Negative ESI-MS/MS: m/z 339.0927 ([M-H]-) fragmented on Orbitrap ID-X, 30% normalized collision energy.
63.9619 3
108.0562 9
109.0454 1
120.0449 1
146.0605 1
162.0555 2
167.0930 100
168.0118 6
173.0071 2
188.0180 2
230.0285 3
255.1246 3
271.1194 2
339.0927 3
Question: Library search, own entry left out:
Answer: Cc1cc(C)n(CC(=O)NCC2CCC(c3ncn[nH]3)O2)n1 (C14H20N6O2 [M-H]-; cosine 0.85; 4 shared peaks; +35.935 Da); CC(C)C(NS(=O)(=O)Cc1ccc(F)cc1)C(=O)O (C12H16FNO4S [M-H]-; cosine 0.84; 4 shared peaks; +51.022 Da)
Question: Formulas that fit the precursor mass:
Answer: C14H17FN4O3S (-1.7 ppm), C17H16N4O2S (+1.7 ppm), C16H18ClFN2O3 (+2.9 ppm), C22H13FN2O (-3.6 ppm), C10H20ClF3N2O5 (-3.8 ppm); 41 CHNOPSFCl formulas within 5 ppm
Question: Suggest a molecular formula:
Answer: C14H17FN4O3S
Question: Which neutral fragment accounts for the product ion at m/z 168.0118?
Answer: C7H10FN3O
Question: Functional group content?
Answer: sulfonamide; benzene ring; aryl fluoride
Question: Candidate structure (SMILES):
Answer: O=S(=O)(Cc1ccccc1F)NCC1CCC(c2ncn[nH]2)O1
